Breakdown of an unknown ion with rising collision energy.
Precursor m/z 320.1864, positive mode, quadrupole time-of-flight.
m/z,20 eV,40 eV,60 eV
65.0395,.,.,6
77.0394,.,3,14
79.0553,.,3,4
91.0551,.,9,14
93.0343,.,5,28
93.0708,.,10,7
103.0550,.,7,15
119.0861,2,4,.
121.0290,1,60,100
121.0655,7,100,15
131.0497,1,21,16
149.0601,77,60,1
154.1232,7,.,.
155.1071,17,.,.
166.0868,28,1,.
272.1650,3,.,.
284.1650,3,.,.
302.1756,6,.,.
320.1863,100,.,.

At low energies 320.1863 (C18H26NO4+) dominates the spectrum; 121.0290 (C7H5O2+) does so at high energies.
1. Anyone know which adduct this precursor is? [M+H]+
2. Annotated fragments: 166.0868 C9H12NO2+; 155.1071 C9H15O2+; 149.0601 C9H9O2+; 131.0497 C9H7O+; 121.0655 C8H9O+; 121.0290 C7H5O2+; 103.0550 C8H7+; 93.0343 C6H5O+
3. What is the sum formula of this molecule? C18H25NO4
4. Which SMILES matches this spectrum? c1ccc(OCC)c(C(=O)NCC23CCCC(CO)(CO2)C3)c1
